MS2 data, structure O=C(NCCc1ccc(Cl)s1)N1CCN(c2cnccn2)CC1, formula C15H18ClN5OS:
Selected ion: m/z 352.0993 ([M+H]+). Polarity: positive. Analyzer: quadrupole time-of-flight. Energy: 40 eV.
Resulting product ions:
79.030:25 C4H3N2+
95.061:61 C5H7N2+
122.072:999 C6H8N3+
144.988:41 C6H6ClS+
148.087:176 C8H10N3+
149.083:159 C7H9N4+
165.114:247 C8H13N4+
191.093:128 C9H11N4O+
CCS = 170.9
